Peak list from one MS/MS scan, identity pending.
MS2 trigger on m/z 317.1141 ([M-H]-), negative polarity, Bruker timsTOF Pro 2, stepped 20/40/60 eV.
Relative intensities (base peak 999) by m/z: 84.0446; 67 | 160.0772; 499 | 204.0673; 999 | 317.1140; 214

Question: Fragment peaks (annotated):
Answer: 204.0673 C11H10NO3-, 160.0772 C10H10NO-, 84.0446 C4H6NO-
Question: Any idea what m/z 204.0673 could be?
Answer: C11H10NO3-
Question: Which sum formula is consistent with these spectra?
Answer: C16H18N2O5
Question: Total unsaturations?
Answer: 9
Question: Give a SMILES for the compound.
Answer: O=C(O)C1COCCN1C(=O)c1cccc(N2CCCC2=O)c1
